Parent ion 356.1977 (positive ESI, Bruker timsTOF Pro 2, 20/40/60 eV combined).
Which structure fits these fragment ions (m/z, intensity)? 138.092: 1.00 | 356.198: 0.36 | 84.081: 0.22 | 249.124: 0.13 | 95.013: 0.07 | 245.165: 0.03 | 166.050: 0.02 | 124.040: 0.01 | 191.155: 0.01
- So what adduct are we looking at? [M+H]+
- Formula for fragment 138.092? C8H12NO+
- Neutral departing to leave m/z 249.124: C7H9N
- Elemental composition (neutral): C20H25N3O3
- Structure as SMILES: C1CC(CN(C)c2ccccc2)N(C(=O)CCNC(=O)c2ccoc2)C1
